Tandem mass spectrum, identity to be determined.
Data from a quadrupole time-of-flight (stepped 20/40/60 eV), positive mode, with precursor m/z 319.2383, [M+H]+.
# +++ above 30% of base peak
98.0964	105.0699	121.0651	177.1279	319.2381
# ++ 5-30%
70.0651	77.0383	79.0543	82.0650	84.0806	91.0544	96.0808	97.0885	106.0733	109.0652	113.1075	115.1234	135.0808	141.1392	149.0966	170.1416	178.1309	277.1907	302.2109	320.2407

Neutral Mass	318.2307
Precursor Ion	C19H31N2O2+
Fragments	177.1279 C12H17O+, 149.0966 C10H13O+, 121.0651 C8H9O+, 105.0699 C8H9+, 98.0964 C6H12N+, 97.0885 C6H11N+, 96.0808 C6H10N+, 82.0650 C5H8N+
Diagnostic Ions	91.0544 = benzyl/tropylium; 84.0806 = tetrahydropyridinium (piperidine type)
Formula	C19H30N2O2
Rdbe	6
Groups	amide, primary amine, benzene ring, piperidine
Smiles	Cc1ccc(C(C)C)c(OC(C)C(=O)N2CCC(N)CC2C)c1
